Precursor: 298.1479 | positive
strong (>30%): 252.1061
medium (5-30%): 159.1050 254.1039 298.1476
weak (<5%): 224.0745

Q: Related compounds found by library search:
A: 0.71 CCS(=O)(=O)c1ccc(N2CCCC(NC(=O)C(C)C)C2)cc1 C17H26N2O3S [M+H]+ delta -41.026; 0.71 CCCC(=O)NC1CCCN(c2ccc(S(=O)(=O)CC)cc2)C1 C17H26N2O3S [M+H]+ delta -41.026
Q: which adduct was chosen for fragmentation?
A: [M+H]+
Q: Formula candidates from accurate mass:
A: C12H24FNO4S (-1.3 ppm), C13H17F2N5O (+1.7 ppm), C15H23NO3S (+2.6 ppm), C12H22ClF2N3O (-4.5 ppm), C12H21F2NO5 (+6.2 ppm); 19 CHNOPSFCl formulas within 10 ppm
Q: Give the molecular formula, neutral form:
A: C15H23NO3S
Q: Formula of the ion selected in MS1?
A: C15H24NO3S+
Q: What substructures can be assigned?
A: sulfone; aniline nitrogen; benzene ring; piperidine
Q: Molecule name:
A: 1-[4-(ethanesulfonyl)phenyl]-3-ethoxypiperidine
Q: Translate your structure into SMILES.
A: CCS(=O)(=O)c1ccc(N2CCCC(OCC)C2)cc1
Q: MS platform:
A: Bruker timsTOF Pro 2
Q: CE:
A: 20 eV
Q: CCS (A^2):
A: 174.4
